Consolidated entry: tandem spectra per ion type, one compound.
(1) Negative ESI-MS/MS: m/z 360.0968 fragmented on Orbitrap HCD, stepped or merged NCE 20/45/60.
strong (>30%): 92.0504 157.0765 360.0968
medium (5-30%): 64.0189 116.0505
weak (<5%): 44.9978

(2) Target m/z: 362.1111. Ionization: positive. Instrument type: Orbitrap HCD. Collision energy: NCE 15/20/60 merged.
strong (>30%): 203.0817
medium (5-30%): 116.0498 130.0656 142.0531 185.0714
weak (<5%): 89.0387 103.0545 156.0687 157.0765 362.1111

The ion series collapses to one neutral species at 361.1041 from 360.0968 as [M-H]-, 361.1038 from 362.1111 as [M+H]+.
Identify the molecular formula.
C18H14F3N3O2
List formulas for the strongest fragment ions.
from the [M+H]+ precursor, 185.0714 C11H9N2O+, 142.0531 C9H6N2+
Structure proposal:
n1c(C(=O)Nc2ccc(OC(F)F)c(F)c2)cc(C)n1-c1ccccc1
